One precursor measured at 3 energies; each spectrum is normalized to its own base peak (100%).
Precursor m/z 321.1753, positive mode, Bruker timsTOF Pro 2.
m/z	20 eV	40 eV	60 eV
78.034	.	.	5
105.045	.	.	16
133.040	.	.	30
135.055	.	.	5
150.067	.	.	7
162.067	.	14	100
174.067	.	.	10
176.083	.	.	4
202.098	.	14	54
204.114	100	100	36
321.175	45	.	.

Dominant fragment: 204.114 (C11H14N3O+) at low energy, 162.067 (C8H8N3O+) at high energy.
- What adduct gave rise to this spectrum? [M+H]+
- Main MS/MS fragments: 204.114 C11H14N3O+; 202.098 C11H12N3O+; 174.067 C9H8N3O+; 162.067 C8H8N3O+; 133.040 C7H5N2O+; 105.045 C6H5N2+
- Assigned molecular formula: C16H24N4OS
- Top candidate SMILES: Cc1nc(N2CCCC2)ccc1NC(=O)N(C)C1CCSC1
- Structure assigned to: 3-methyl-1-[2-methyl-6-(pyrrolidin-1-yl)pyridin-3-yl]-3-(thiolan-3-yl)urea
